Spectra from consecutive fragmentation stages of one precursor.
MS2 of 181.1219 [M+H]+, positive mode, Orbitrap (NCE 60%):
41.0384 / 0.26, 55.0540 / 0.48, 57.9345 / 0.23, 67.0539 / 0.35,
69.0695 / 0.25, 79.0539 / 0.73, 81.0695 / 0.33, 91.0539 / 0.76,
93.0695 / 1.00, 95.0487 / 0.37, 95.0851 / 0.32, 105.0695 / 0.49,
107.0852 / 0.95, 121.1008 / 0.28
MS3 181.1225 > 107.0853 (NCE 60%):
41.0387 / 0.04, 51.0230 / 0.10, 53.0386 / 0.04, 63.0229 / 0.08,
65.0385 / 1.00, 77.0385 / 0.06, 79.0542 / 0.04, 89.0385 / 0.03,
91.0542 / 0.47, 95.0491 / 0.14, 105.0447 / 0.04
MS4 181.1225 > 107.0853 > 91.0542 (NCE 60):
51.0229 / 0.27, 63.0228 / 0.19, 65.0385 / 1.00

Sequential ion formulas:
C11H17O2+ -(C3H6O2)-> C8H11+ -(CH4)-> C7H7+
- Candidate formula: C11H16O2
- Likely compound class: Organoheterocyclic compounds > Benzofurans
- NPClassifier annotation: Terpenoids / Apocarotenoids / Apocarotenoids (β-)
- Propose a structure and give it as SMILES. O1C(=O)C=C2C(C)(C)CCCC12C
- Identified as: Dihydroactinidiolide
- Natural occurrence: Nicotiana tabacum, Vitis vinifera and 4 more
